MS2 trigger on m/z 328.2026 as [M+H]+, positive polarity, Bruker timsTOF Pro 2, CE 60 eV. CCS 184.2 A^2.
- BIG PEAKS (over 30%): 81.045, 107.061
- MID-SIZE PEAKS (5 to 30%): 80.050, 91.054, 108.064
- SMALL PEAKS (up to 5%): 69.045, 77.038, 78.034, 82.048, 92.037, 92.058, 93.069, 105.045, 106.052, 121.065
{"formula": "C19H25N3O2", "fragments": "107.061 C6H7N2+; 91.054 C7H7+; 81.045 C4H5N2+; 80.050 C5H6N+; 78.034 C5H4N+", "diagnostic_ions": "91.054 = benzyl/tropylium", "smiles": "C=Cn1cc(CN2CCC(OCc3ccccc3OC)CC2)cn1"}
